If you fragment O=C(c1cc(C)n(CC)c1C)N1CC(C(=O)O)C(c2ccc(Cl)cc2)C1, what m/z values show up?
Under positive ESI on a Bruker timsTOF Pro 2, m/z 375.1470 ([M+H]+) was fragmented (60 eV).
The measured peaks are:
163.031,14% [C10H8Cl+]
150.092,59% [C9H12NO+]
149.015,5% [C9H6Cl+]
144.057,16%
143.073,11% [C10H9N+]
130.077,10% [C10H10+]
128.062,100% [C10H8+]
127.055,65% [C10H7+]
125.016,19% [C7H6Cl+]
122.060,28% [C7H8NO+]
116.062,7% [C9H8+]
115.055,8% [C9H7+]
94.065,6% [C6H8N+]
77.039,5% [C6H5+]
